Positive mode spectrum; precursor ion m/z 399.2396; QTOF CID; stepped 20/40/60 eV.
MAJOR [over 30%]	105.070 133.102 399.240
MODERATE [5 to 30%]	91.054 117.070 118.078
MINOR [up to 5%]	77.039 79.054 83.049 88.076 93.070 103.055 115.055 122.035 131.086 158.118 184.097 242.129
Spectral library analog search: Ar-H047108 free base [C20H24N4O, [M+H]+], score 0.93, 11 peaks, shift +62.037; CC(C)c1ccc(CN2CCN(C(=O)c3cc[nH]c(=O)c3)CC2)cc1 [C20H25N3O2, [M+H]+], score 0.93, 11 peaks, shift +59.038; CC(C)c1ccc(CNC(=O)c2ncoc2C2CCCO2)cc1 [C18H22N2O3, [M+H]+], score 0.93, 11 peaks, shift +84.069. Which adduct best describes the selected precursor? [M+H]+. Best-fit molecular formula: C22H30N4O3. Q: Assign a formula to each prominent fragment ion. 242.129 C14H16N3O+; 158.118 C8H16NO2+; 133.102 C10H13+; 131.086 C10H11+; 118.078 C9H10+; 117.070 C9H9+; 105.070 C8H9+; 91.054 C7H7+. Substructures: urea; benzene ring; morpholine; pyrazole. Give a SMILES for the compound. CC1CN(C(=O)Nc2ccnn2Cc2ccc(C(C)C)cc2)CC2(CCOC2)O1.
